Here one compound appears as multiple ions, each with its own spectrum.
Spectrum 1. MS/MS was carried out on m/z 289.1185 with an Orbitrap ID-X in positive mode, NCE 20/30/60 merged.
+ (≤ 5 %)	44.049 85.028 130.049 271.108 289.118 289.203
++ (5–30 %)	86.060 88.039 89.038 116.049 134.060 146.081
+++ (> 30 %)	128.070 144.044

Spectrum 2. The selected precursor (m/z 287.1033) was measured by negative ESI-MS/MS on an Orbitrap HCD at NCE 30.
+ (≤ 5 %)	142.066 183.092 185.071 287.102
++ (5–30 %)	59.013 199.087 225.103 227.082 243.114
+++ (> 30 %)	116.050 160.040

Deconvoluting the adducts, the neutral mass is 288.1112 from 289.1185 as [M+H]+; 288.1106 from 287.1033 as [M-H]-.
{"formula": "C15H16N2O4", "fragments": "from the [M+H]+ precursor, 146.081 C6H12NO3+; 144.044 C9H6NO+; 128.070 C6H10NO2+; 116.049 C8H6N+; 88.039 C3H6NO2+", "smiles": "O=C(O)CC1CN(C(=O)c2cc3ccccc3[nH]2)CCO1"}
